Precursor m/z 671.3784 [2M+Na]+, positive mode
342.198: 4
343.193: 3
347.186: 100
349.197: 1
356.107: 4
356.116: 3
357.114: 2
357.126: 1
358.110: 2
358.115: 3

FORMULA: C19H24N4O
PRECURSOR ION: C38H48N8NaO2+
INSTRUMENT: Bruker timsTOF Pro 2
COLLISION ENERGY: stepped 20/40/60 eV
CCS: 255.6
